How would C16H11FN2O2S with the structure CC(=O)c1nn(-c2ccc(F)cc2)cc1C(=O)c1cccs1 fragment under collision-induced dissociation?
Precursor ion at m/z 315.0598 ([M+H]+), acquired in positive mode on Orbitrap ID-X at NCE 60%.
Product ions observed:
43.0179	999	C2H3O+
231.0566	403	C12H8FN2O2+
189.0459	398	C10H6FN2O+
122.0400	115
134.0400	36
249.0671	35
161.0510	25	C9H6FN2+
